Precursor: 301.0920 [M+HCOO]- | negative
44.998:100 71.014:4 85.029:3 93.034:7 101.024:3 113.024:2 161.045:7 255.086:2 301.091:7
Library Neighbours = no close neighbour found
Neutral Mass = 256.0947
Formula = C12H16O6
Precursor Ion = C13H17O8-
Fragments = 161.045 C6H9O5-, 101.024 C4H5O3-, 93.034 C6H5O-, 71.014 C3H3O2-, 44.998 CHO2-
Diagnostic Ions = 113.024 = hexuronic-acid or hexose ring fragment
Class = Organic oxygen compounds > Organooxygen compounds > Carbohydrates and carbohydrate conjugates
Name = Phenyl beta-D-glucopyranoside
Smiles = OCC1OC(Oc2ccccc2)C(O)C(O)C1O
Main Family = Orchidaceae
Instrument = Orbitrap ID-X, MSn scans merged into one pseudo-MS2
Collision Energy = merged NCE 15/20/40/60
